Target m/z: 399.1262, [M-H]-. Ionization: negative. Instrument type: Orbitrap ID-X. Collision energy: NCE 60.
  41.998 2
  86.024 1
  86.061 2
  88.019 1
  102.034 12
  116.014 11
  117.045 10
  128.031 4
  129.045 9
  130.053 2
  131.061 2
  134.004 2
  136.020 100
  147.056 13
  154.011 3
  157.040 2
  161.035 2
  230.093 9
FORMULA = C20H18F2N4O3
FRAGMENTS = 147.056 C8H7N2O-, 136.020 C7H3FNO-, 102.034 C7H4N-
RDBE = 13
NAME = N-(2,4-DIFLUOROPHENYL)-2-[3-(MORPHOLINE-4-CARBONYL)-1H-INDAZOL-1-YL]ACETAMIDE
SMILES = O=C(Cn1nc(C(=O)N2CCOCC2)c2ccccc21)Nc1ccc(F)cc1F
